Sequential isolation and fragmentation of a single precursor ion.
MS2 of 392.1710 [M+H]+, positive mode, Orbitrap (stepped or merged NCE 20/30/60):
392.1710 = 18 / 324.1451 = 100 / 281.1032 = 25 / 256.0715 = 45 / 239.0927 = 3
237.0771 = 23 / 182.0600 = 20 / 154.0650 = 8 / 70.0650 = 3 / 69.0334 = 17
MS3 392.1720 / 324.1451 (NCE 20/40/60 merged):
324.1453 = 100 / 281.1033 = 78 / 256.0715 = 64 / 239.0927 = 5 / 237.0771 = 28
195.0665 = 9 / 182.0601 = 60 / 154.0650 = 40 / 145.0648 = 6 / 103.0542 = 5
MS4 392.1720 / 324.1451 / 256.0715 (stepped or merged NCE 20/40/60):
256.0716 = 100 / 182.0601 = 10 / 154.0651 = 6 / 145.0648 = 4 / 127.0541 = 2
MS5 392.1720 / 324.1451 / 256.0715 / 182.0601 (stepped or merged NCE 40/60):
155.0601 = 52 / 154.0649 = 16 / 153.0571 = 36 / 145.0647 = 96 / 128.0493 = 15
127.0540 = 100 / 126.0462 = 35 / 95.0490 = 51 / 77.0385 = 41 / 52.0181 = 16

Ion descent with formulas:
C21H22N5O3+, minus C4H4O gives C17H18N5O2+
Assigned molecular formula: C21H21N5O3. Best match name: 2-(4-cyclopropanecarbonylpiperazine-1-carbonyl)-5-phenyl-4H,7H-pyrazolo[1,5-a]pyrimidin-7-one. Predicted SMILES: O=C(c1cc2nc(-c3ccccc3)cc(=O)n2[nH]1)N1CCN(C(=O)C2CC2)CC1.
